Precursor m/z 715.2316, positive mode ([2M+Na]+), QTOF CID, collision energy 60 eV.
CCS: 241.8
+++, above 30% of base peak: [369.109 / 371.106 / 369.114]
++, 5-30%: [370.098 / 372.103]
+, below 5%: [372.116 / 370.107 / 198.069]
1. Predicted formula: C17H19ClN4O2
2. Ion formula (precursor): C34H38Cl2N8NaO4+
3. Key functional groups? amide; benzene ring; morpholine; aryl chloride
4. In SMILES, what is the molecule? C1CN(c2ccc(-c3ccccc3Cl)nn2)CC(CNC(C)=O)O1
